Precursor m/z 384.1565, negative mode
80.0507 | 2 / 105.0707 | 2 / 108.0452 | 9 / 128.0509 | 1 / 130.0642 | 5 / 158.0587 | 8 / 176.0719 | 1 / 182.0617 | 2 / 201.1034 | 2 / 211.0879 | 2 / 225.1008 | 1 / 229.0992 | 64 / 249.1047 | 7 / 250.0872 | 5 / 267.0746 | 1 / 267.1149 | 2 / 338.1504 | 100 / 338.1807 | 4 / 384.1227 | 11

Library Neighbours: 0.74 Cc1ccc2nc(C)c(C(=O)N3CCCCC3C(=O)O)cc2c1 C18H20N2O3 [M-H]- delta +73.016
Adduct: [M+HCOO]-
Formula: C19H21N3O3
Fragments: 338.1504 C19H20N3O3-, 250.0872 C16H12NO2-, 249.1047 C16H13N2O-, 229.0992 C13H13N2O2-, 130.0642 C9H8N-, 108.0452 C6H6NO-
Neutral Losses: CH2O2 (formic acid from the adduct) to 338.1504
Smiles: c1c(C(=O)N2Cc3ccccc3CC2C(=O)NCC)ccn(C)c1=O
Instrument: Bruker timsTOF Pro 2
Collision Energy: 20/40/60 eV combined
Ccs: 188.5
